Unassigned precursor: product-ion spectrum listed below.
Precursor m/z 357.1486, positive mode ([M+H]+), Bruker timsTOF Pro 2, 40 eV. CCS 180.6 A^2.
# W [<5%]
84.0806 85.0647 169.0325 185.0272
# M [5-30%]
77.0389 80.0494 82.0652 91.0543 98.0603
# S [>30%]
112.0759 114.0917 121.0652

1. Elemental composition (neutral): C16H24N2O5S
2. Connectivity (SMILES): CCOc1cccc(S(=O)(=O)N2CCCC2(COC)C(=O)NC)c1
